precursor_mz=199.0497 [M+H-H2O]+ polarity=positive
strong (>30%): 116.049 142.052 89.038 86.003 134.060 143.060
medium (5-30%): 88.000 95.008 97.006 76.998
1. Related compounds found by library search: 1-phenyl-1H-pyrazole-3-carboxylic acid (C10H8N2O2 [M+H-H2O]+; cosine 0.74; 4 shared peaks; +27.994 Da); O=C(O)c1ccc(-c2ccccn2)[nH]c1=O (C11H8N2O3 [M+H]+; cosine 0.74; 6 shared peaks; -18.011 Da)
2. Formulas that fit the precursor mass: C7H12F3O2P (+1.3 ppm), C11H8N2O3 (-2.3 ppm), C6H8F4N2O2 (+3.7 ppm); 6 CHNOPSFCl formulas within 5 ppm
3. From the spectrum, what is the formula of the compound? C11H8N2O3
4. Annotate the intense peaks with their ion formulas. 143.060 C9H7N2+, 142.052 C9H6N2+
5. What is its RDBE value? 9
6. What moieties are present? carboxylic acid; pyridine
7. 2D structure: O=C(O)c1ccc(-c2cccnc2)[nH]c1=O
8. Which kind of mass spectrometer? Orbitrap ID-X
9. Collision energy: NCE 60%
